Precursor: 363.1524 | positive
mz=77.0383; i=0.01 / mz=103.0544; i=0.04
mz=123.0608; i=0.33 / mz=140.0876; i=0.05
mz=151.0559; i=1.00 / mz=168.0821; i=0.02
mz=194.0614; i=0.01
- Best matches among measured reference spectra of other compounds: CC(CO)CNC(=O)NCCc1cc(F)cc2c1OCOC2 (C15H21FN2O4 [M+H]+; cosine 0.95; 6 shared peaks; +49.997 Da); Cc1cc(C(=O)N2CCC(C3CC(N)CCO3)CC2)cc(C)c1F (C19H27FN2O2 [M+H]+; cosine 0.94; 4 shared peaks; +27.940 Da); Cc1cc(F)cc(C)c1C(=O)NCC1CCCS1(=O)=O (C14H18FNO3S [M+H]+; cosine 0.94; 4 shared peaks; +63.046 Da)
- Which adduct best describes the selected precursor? [M+H]+
- Which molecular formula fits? C19H20F2N2O3
- Assigned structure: O=C(NCCc1ccccc1F)NCCc1cc(F)cc2c1OCOC2
- Title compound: 3-[2-(6-fluoro-2,4-dihydro-1,3-benzodioxin-8-yl)ethyl]-1-[2-(2-fluorophenyl)ethyl]urea
- Instrument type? Bruker timsTOF Pro 2
- Which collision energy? 40 eV
- CCS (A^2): 178.0
